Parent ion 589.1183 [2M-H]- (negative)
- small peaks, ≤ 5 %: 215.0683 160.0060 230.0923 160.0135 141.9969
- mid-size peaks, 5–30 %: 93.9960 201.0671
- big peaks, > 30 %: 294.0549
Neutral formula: C12H13N3O4S
What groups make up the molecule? amide; sulfonamide; pyridine; furan
Report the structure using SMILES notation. CNS(=O)(=O)c1cc(C(=O)NCc2cccnc2)co1
Name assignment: 5-(methylsulfamoyl)-N-[(pyridin-3-yl)methyl]furan-3-carboxamide
Instrument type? Bruker timsTOF Pro 2
Collision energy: 40 eV
CCS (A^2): 225.0
